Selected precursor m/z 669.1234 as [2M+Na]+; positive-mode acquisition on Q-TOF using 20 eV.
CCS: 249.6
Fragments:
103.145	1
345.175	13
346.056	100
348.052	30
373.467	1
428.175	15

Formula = C14H14ClN3O4
Rdbe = 9
